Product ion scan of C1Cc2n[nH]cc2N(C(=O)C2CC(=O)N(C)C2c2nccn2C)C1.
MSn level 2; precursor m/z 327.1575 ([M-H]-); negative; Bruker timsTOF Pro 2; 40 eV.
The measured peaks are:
94.041 <32> (C4H4N3-)
119.060 <11> (C7H7N2-)
120.058 <10> (C6H6N3-)
121.017 <8>
121.064 <21>
121.077 <29> (C7H9N2-)
122.036 <12> (C5H4N3O-)
122.072 <45> (C6H8N3-)
124.040 <19> (C6H6NO2-)
144.083 <9>
147.056 <13> (C8H7N2O-)
161.060 <18>
162.067 <20> (C8H8N3O-)
176.082 <18> (C9H10N3O-)
186.066 <21> (C10H8N3O-)
189.056 <34>
204.078 <100> (C10H10N3O2-)
245.104 <68> (C12H13N4O2-)
299.127 <32> (C14H15N6O2-)
327.157 <89> (C16H19N6O2-)
CCS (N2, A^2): 174.3
